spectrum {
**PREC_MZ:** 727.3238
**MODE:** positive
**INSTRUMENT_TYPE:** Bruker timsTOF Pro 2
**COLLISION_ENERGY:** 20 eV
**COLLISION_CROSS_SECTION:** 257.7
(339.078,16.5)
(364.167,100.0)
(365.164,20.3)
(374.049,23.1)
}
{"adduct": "[2M+H]+", "formula": "C21H21N3O3", "precursor_ion": "C42H43N6O6+", "groups": "amide, phenol, benzene ring", "smiles": "CC(C)(C)c1ccc(O)c(NC(=O)c2cccc(Oc3cnccn3)c2)c1", "name": "N-(5-tert-butyl-2-hydroxyphenyl)-3-(pyrazin-2-yloxy)benzamide"}
